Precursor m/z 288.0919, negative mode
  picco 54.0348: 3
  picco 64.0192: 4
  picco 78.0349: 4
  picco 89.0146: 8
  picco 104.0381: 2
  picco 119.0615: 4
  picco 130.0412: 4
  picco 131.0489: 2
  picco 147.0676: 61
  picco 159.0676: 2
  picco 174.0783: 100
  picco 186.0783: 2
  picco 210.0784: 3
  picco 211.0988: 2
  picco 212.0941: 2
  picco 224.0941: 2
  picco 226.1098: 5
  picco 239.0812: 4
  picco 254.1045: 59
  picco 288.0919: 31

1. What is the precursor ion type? [M-H]-
2. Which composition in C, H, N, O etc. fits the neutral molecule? C13H15N5OS
3. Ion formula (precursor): C13H14N5OS-
4. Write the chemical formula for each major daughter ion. 254.1045 C13H12N5O-; 239.0812 C12H9N5O-; 226.1098 C12H12N5-; 174.0783 C8H8N5-; 147.0676 C7H7N4-; 119.0615 C7H7N2-; 89.0146 C5HN2-; 78.0349 C5H4N-
5. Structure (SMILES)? Cc1nc(-c2ccnc(NC(=O)CC3CSC3)c2)n[nH]1
6. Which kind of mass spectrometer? Orbitrap ID-X, MSn scans merged into one pseudo-MS2
7. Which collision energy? stepped or merged NCE 20/30/40/60
